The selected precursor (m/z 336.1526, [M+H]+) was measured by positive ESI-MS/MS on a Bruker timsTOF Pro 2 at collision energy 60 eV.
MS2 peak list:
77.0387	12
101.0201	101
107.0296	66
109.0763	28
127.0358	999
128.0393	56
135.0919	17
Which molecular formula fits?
C17H19F2N3O2
Structure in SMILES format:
Cc1c(C2CN(Cc3ccc(F)c(F)c3)CC2C(=O)O)cnn1C
